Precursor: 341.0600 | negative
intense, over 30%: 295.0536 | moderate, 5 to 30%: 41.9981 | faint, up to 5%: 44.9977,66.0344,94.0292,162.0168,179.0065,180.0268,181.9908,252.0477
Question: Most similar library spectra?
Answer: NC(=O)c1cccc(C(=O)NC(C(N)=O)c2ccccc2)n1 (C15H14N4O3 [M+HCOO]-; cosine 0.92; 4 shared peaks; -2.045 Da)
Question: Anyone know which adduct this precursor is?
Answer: [M+HCOO]-
Question: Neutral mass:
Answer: 296.0620
Question: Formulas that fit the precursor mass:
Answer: C8H13F5N2O2S (0.0 ppm), C7H16Cl2F2N4O2 (-0.1 ppm), C10H11F3N2O5 (-0.7 ppm), C13H16ClF3S (+1.6 ppm), C9H12N8S2 (-2.8 ppm); 30 CHNOPSFCl formulas within 5 ppm
Question: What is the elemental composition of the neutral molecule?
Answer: C10H11F3N2O5
Question: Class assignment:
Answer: Pyrimidine nucleosides / Pyrimidine 2-deoxyribonucleosides
Question: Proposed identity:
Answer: Trifluridine
Question: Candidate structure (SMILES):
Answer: O=c1[nH]c(=O)n(C2CC(O)C(CO)O2)cc1C(F)(F)F
Question: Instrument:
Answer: Orbitrap ID-X
Question: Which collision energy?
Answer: NCE 15/20/60 merged
